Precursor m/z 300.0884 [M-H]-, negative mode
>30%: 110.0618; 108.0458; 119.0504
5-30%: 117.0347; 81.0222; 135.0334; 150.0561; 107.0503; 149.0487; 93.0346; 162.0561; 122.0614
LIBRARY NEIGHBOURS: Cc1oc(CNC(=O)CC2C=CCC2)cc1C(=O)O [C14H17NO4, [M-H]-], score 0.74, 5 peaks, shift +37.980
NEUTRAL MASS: 301.0950
FORMULA: C16H15NO5
RDBE: 10
GROUPS: carboxylic acid; amide; benzene ring; furan
SMILES: Cc1oc(CNC(=O)C2Cc3ccccc3O2)cc1C(=O)O
NAME: 5-{[(2,3-dihydro-1-benzofuran-2-yl)formamido]methyl}-2-methylfuran-3-carboxylic acid
INSTRUMENT: Bruker timsTOF Pro 2
COLLISION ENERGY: 40 eV
CCS: 178.1
